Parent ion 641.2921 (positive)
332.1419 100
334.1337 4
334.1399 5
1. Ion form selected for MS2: [2M+Na]+
2. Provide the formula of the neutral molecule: C15H23N3O2S
3. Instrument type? Bruker timsTOF Pro 2
4. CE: 40 eV
5. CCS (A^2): 264.7
